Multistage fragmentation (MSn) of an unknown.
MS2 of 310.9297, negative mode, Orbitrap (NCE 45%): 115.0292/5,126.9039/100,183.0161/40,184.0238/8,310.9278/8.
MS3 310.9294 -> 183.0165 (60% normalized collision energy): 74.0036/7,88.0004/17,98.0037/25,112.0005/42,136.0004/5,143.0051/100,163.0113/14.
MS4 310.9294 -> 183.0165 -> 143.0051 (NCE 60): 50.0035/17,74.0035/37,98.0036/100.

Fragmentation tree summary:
C8H3F3IN2- -(HI)-> C8H2F3N2-
Precursor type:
[M-H]-
Formula:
C8H4F3IN2
SMILES:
FC(F)(F)c1ccc2c(I)[nH]nc2c1
